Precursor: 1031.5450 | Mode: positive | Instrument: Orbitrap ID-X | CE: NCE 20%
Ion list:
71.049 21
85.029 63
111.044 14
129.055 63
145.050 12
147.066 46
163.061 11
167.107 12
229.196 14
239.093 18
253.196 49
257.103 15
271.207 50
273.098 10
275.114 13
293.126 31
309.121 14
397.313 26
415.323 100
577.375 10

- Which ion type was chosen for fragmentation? [M+H]+
- Neutral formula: C51H82O21
- Groups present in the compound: alcohol; glycoside; steroid-type tetracycle
- Resolved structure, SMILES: CC1=C(CCC(C)COC2OC(CO)C(O)C(O)C2O)OC2CC3C4CC=C5CC(OC6OC(CO)C(OC7OC(C)C(O)C(O)C7O)C(O)C6OC6OC(C)C(O)C(O)C6O)CCC5(C)C4CCC3(C)C12
- So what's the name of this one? Pseudoprotodioscin
